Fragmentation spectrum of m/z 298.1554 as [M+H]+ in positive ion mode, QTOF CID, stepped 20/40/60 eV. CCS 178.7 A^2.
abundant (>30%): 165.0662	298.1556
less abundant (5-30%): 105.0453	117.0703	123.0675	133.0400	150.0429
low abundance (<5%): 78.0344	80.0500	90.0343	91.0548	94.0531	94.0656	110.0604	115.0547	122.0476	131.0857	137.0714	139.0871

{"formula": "C17H19N3O2", "groups": "methoxy; urea; benzene ring; pyridine", "smiles": "COc1cc(CNC(=O)NC2Cc3ccccc3C2)ccn1"}
